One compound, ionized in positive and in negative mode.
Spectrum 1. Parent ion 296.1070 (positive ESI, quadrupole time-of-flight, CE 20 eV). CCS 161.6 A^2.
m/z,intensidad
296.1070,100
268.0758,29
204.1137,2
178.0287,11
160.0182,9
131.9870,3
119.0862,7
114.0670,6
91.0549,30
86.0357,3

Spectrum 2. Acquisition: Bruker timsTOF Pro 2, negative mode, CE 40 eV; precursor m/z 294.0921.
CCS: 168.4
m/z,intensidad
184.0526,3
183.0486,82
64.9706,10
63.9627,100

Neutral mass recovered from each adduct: 295.0997 from 296.1070 as [M+H]+; 295.0994 from 294.0921 as [M-H]-.
FORMULA: C13H17N3O3S
FRAGMENTS: from the [M-H]- precursor, 183.0486 C9H11O2S-, 64.9706 HO2S-, 63.9627 O2S-
SMILES: CCn1c(O)nnc1S(=O)(=O)CCCc1ccccc1
